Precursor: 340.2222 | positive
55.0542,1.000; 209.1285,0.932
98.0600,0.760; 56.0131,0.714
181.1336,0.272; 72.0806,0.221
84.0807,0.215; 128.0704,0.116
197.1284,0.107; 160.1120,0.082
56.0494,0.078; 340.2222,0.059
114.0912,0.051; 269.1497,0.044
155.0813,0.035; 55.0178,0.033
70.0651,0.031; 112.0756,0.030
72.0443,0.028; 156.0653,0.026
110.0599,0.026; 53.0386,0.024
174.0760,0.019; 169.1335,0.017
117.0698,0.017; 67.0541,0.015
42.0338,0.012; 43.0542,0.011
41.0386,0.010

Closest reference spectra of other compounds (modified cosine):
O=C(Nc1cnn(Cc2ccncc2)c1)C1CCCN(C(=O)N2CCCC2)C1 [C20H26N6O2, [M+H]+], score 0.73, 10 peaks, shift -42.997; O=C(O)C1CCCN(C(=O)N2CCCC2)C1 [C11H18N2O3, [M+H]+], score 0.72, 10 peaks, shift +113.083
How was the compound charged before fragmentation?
[M+H]+
Candidate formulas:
C10H26FN9O3 (+1.9 ppm), C15H31F2N3OS (-2.0 ppm), C17H32ClF2NO (+2.6 ppm), C17H29N3O4 (-2.6 ppm), C10H29N9O2S (-4.6 ppm); 11 CHNOPSFCl formulas within 5 ppm
Write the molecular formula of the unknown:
C17H29N3O4
Any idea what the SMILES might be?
CC(C)N(CCC(=O)O)C(=O)C1CCCN(C(=O)N2CCCC2)C1
Which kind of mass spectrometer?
Orbitrap ID-X, MSn scans merged into one pseudo-MS2
Energy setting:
NCE 20/30/40/60 merged
